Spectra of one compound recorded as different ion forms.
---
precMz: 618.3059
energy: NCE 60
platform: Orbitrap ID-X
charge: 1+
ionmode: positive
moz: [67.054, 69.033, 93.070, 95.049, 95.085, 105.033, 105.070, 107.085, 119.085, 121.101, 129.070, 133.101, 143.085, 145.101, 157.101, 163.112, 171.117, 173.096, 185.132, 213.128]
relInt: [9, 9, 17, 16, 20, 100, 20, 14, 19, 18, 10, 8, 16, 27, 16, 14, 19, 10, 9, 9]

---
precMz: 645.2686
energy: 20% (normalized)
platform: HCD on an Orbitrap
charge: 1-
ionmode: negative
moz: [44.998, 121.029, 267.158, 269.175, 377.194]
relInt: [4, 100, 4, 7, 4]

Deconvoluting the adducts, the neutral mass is 600.2721 from 618.3059 as [M+NH4]+; 600.2704 from 645.2686 as [M+HCOO]-.
formula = C36H40O8
fragments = from the [M+HCOO]- precursor, 121.029 C7H5O2-, 44.998 CHO2-
class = Diterpenoids
smiles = CC(=O)OC12CC(C)C(OC(=O)c3ccccc3)C1C=C(C)C(OC(=O)c1ccccc1)CC(=O)C(C)(C)C=CC(C)C2=O
